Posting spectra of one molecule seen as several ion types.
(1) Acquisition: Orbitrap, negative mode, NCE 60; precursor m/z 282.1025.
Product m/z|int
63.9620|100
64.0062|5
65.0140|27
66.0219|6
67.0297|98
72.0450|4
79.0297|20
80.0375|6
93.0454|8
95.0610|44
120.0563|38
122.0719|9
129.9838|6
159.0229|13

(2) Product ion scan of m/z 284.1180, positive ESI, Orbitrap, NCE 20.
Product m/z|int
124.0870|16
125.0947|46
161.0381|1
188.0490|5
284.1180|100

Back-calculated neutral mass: 283.1098 from 282.1025 as [M-H]-, 283.1107 from 284.1180 as [M+H]+.
formula	C11H17N5O2S
fragments	from the [M-H]- precursor, 95.0610 C5H7N2-; 79.0297 C4H3N2-; 67.0297 C3H3N2-; 65.0140 C3HN2-; 63.9620 O2S-
smiles	CCn1cc(S(=O)(=O)Nc2c(C)c(C)nn2C)cn1
